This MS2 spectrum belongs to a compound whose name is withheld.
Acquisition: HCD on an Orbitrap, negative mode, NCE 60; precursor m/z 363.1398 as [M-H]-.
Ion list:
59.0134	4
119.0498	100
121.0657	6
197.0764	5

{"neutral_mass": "364.1475", "precursor_ion": "C23H20FO3-", "fragments": "197.0764 C14H10F-; 121.0657 C8H9O-; 119.0498 C8H7O-; 59.0134 C2H3O2-", "diagnostic_ions": "59.0134 = acetate or sugar cross-ring ion", "formula": "C23H21FO3", "rdbe": "13", "class": "Benzene and substituted derivatives / Biphenyls and derivatives", "groups": "carboxylic acid, benzene ring, aryl fluoride", "smiles": "Cc1ccc(-c2ccc(F)cc2COc2ccc(CCC(=O)O)cc2)cc1"}
